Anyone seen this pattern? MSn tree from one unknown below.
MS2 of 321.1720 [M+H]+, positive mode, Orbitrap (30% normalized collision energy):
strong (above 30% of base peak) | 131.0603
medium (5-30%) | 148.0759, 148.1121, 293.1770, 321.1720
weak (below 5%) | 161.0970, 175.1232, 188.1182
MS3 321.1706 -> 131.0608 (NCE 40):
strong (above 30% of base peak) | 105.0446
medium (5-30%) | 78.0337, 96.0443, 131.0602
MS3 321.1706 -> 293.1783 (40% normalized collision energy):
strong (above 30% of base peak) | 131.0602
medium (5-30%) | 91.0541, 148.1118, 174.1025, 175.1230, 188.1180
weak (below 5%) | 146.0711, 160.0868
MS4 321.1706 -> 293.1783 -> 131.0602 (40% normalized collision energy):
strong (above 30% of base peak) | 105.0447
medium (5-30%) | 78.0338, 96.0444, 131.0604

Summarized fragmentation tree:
C19H21N4O+ -(C11H14N2O)-> C8H7N2+
C19H21N4O+ -(CO)-> C18H21N4+ -(C10H14N2)-> C8H7N2+
Chemical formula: C19H20N4O. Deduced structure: O=C1CN(Cc2cn3ccccc3n2)CCN1Cc1ccccc1.
